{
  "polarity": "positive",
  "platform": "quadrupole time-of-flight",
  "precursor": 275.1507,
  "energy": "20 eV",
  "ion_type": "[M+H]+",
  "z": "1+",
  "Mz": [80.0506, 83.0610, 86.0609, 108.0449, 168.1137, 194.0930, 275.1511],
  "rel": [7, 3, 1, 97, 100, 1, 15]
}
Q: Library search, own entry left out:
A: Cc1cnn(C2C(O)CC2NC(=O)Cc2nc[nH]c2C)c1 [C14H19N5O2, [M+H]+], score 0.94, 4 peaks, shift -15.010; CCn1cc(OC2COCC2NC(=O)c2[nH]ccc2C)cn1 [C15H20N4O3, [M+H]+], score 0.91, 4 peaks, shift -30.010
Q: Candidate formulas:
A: C14H18N4O2 (+1.6 ppm), C11H19FN4O3 (-2.5 ppm), C13H23ClN2O2 (-5.0 ppm); 12 CHNOPSFCl formulas within 10 ppm
Q: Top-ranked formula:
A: C14H18N4O2
Q: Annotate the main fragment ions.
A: 168.1137 C8H14N3O+; 108.0449 C6H6NO+; 80.0506 C5H6N+
Q: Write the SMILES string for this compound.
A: Cc1cnn(C2C(O)CC2NC(=O)Cc2ccc[nH]2)c1
